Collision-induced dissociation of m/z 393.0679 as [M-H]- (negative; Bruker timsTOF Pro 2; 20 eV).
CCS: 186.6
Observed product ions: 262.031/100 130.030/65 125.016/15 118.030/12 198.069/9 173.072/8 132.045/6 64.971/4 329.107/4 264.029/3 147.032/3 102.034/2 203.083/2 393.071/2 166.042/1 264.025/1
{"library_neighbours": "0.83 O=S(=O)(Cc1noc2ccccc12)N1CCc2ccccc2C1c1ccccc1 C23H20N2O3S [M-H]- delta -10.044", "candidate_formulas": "C18H19ClN2O4S (-0.6 ppm), C21H12F2N2O4 (-3.4 ppm), C15H17ClF6O3 (-4.7 ppm); 211 CHNOPSFCl formulas within 10 ppm", "formula": "C18H19ClN2O4S", "fragments": "262.031 C10H13ClNO3S-; 198.069 C10H13ClNO-; 132.045 C8H6NO-; 130.030 C8H4NO-; 125.016 C7H6Cl-; 118.030 C7H4NO-; 64.971 HO2S-", "smiles": "O=S(=O)(Cc1noc2ccccc12)N(CCCO)Cc1cccc(Cl)c1"}
